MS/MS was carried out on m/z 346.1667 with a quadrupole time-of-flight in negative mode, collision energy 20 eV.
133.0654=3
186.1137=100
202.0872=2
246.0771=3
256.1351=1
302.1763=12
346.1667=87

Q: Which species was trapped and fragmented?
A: [M-H]-
Q: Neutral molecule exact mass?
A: 347.1733
Q: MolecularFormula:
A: C19H25NO5
Q: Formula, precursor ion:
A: C19H24NO5-
Q: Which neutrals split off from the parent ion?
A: CO2 (carbon dioxide) to 302.1763
Q: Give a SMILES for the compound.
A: C1CC(C(=O)NC2(C(=O)O)CC(OCC)C2(C)C)c2ccccc2O1
